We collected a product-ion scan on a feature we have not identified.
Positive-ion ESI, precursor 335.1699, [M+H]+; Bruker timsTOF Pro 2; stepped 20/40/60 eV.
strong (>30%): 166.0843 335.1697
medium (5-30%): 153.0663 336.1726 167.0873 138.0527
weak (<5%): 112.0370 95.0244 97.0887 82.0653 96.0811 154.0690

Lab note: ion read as [M+H]+, so M = 335.1699 - 1.0073 = 334.1626 Da.
Neutral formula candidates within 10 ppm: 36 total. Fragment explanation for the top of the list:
C10H23N8O3P -1.3 ppm, 93%
C14H21F3N4O2 +2.9 ppm, 93%
C16H22N4O4 -4.4 ppm, 93%
C12H26N6OS2 +5.0 ppm, 93%
C11H22N6O6 +7.6 ppm, 93%
Explained-intensity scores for C14H21F3N4O2 and C16H22N4O4 are indistinguishable; the molecular formula is C14H21F3N4O2 (+2.9 ppm, RDBE 5).
Key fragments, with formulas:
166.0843 C7H11F3N+, loss of C7H11N3O2
153.0663 C7H9N2O2+, loss of C7H13F3N2
138.0527 C5H7F3N+, loss of C9H15N3O2
112.0370 C3H5F3N+, loss of C11H17N3O2
95.0244 C4H3N2O+, loss of C10H19F3N2O
Which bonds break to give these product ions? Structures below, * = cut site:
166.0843 *C1CCC(C(F)(F)F)N(C)C1
153.0663 *C(=O)c1ccn(CCOC)n1
112.0370 *C(N(*)C)C(F)(F)F
95.0244 *C(=O)c1ccn(*)n1
The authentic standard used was 1-(2-methoxyethyl)-N-[1-methyl-6-(trifluoromethyl)piperidin-3-yl]-1H-pyrazole-3-carboxamide, C14H21F3N4O2, SMILES C1CC(NC(=O)c2ccn(CCOC)n2)CN(C)C1C(F)(F)F.
